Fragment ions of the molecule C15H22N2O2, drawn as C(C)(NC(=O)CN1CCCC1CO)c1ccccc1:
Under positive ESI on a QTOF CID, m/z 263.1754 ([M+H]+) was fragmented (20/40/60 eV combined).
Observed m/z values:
mz,intensity
263.1761,28
159.1135,10
114.0918,100
105.0703,35
103.0545,6
96.0816,2
79.0546,7
77.0389,9
